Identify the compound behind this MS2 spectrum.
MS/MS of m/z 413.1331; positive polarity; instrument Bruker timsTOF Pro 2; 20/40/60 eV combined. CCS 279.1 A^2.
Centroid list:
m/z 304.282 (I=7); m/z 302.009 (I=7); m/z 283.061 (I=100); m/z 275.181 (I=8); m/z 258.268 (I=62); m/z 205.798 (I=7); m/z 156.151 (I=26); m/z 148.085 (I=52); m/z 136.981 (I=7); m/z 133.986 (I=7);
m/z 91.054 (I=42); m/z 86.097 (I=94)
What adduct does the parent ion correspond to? [M+H]+. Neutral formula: C22H21FN2O3S. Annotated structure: COCc1c(C(=O)N2CCNC(=O)C2c2ccccc2C)sc2cccc(F)c12. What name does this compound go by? 4-[4-fluoro-3-(methoxymethyl)-1-benzothiophene-2-carbonyl]-3-(2-methylphenyl)piperazin-2-one.
